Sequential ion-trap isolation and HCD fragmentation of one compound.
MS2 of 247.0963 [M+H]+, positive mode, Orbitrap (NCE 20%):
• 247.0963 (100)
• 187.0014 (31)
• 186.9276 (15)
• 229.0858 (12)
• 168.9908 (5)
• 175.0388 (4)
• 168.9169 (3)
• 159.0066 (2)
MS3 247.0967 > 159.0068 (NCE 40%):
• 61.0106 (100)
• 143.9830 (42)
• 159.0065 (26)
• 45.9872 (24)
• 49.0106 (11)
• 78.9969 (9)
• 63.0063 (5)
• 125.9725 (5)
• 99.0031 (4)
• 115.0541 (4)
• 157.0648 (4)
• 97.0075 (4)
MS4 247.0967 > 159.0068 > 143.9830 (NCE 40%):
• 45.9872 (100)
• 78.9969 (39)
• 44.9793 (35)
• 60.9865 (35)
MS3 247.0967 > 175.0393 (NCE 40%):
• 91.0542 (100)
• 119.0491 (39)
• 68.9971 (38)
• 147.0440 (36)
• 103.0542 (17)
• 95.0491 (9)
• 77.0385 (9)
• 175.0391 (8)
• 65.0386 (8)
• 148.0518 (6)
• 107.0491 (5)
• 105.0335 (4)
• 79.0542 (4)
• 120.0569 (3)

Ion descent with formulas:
C14H15O4+ -(C5H12O)-> C9H3O3+
C14H15O4+ -(C4H8O)-> C10H7O3+
{"formula": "C14H14O4", "class": "Furanocoumarins", "smiles": "CC(C)(O)C1Cc2cc3ccc(=O)oc3cc2O1", "name": "Marmesin"}
